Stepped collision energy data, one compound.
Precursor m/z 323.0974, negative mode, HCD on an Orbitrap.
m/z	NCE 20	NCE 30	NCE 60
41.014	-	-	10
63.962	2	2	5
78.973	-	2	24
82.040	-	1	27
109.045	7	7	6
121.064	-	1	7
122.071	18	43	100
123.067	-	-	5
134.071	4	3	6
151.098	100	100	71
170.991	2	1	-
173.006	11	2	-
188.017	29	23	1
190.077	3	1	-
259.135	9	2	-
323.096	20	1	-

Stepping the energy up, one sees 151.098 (C7H11N4-) lose its lead to 122.071 (C6H8N3-).
adduct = [M-H]-
fragments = 151.098 C7H11N4-; 122.071 C6H8N3-; 82.040 C3H4N3-; 78.973 HNO2S-
formula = C14H17FN4O2S
smiles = Cc1nc(C2CCCN2S(=O)(=O)Cc2cccc(F)c2)n[nH]1
name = 3-{1-[(3-FLUOROPHENYL)METHANESULFONYL]PYRROLIDIN-2-YL}-5-METHYL-4H-1,2,4-TRIAZOLE
